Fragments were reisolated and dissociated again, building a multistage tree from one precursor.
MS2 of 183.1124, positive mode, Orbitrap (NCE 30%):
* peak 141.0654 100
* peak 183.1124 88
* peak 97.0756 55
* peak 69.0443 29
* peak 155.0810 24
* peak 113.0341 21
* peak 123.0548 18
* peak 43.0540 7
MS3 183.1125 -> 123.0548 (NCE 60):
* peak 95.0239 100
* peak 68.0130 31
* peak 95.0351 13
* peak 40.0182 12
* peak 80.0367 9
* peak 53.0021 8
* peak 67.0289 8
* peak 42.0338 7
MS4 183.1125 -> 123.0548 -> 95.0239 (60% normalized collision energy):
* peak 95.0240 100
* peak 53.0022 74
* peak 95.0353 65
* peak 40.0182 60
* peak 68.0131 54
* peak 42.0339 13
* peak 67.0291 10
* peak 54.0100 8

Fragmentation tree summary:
C9H15N2O2+ -(C3H8O)-> C6H7N2O+ -(C2H4)-> C4H3N2O+
What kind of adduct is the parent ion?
[M+H]+
So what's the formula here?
C9H14N2O2
Structure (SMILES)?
c1(C(C)C)nn(CC)cc1C(=O)O
